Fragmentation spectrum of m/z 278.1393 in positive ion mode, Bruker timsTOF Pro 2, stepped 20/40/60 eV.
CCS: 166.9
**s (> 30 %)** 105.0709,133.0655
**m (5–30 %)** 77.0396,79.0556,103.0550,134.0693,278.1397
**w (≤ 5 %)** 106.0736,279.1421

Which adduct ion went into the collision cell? [M+H]+
Mass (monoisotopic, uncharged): 277.1314
Key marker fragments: 77.0396 = phenyl
Give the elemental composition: C15H19NO4
What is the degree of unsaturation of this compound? 7
Please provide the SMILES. Cc1ccc(C(=O)N2CCC(O)(C(=O)O)CC2)cc1C
What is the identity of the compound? 1-(3,4-dimethylbenzoyl)-4-hydroxypiperidine-4-carboxylic acid
